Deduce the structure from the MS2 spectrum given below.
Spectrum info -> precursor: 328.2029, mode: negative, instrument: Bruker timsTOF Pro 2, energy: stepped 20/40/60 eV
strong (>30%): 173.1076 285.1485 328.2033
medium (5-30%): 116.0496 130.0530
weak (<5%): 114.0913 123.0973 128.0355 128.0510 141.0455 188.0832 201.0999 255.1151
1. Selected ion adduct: [M-H]-
2. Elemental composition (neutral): C19H27N3O2
3. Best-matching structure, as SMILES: CC(C)N(Cc1ccc(C#N)cc1)C(=O)CNC(=O)CC(C)(C)C
